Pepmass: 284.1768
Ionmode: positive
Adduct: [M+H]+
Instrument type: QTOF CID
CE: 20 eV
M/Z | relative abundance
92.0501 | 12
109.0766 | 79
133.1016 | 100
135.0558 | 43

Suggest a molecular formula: C17H21N3O
Functional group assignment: urea; benzene ring; pyridine
Translate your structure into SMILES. Cc1cc(C)c(CNC(=O)NCc2ccccn2)c(C)c1
